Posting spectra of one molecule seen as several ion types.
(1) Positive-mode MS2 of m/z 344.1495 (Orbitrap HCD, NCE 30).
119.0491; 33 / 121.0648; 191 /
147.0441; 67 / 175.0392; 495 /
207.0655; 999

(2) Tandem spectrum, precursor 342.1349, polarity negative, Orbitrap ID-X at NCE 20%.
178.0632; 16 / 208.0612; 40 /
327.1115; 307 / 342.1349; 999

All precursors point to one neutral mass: 343.1422 from 344.1495 as [M+H]+; 343.1422 from 342.1349 as [M-H]-.
{"formula": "C19H21NO5", "fragments": "from the [M-H]- precursor, 327.1115 C18H17NO5-; 208.0612 C10H10NO4-", "class": "Phenylpropanoids and polyketides > Cinnamic acids and derivatives", "name": "N-Trans-Sinapoyltyramine", "smiles": "COc1cc(C=CC(=O)NCCc2ccc(O)cc2)cc(OC)c1O"}
